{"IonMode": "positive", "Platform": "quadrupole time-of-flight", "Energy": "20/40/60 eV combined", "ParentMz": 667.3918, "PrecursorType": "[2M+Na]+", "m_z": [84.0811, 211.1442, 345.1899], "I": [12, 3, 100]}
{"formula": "C16H26N4O3", "smiles": "CCCc1nc(CN2CC(OC)CC2C(=O)N2CCCC2)no1", "name": "3-{[(2S,4S)-4-methoxy-2-(pyrrolidine-1-carbonyl)pyrrolidin-1-yl]methyl}-5-propyl-1,2,4-oxadiazole"}
